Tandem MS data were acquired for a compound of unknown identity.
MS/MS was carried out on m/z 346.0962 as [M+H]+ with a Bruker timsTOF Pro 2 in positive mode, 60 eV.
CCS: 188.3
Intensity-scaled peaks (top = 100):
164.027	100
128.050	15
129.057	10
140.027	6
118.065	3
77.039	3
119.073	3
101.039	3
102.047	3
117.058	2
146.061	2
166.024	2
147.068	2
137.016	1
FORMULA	C17H16ClN3O3
GROUPS	amide, lactam, aniline nitrogen, benzene ring, aryl chloride
SMILES	CCNc1ccc(Cl)cc1C(=O)Nc1ccc2c(c1)OCC(=O)N2
